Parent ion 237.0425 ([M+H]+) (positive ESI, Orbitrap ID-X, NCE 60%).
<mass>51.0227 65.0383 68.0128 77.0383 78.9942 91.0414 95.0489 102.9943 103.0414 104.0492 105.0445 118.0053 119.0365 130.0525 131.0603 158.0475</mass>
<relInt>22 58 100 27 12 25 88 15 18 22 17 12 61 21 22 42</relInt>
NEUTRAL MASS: 236.0353
CANDIDATE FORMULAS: C11H9ClN2O2 (-0.1 ppm), C8H12O6S (-1.0 ppm), C9H5FN4O3 (+2.8 ppm), C9H13FO2S2 (+4.8 ppm), C8H10ClFN2O3 (-5.0 ppm); 13 CHNOPSFCl formulas within 5 ppm
FORMULA: C11H9ClN2O2
PRECURSOR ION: C11H10ClN2O2+
DIAGNOSTIC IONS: 77.0383 = phenyl
CLASS: Organoheterocyclic compounds > Diazines > Pyridazines and derivatives
GROUPS: methoxy, benzene ring, aryl chloride
SMILES: COc1cc(Cl)nn(-c2ccccc2)c1=O
NAME: 6-Chloro-4-methoxy-2-phenyl-3(2H)-pyridazinone
